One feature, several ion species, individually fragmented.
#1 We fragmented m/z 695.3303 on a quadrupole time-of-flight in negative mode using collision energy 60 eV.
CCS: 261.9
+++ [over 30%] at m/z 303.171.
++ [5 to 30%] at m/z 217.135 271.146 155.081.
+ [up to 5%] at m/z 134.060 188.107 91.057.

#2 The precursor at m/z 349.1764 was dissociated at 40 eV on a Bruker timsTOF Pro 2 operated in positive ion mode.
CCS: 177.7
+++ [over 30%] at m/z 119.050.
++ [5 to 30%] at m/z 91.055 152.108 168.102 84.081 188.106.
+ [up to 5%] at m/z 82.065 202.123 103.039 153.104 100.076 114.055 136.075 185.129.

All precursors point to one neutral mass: 348.1688 from 695.3303 as [2M-H]-; 348.1691 from 349.1764 as [M+H]+.
formula	C18H24N2O5
fragments	from the [M+H]+ precursor, 168.102 C9H14NO2+; 152.108 C9H14NO+; 119.050 C8H7O+; 91.055 C7H7+; 84.081 C5H10N+
smiles	COC(C)(C(=O)O)C(=O)N1CCC(NC(=O)c2cccc(C)c2)CC1
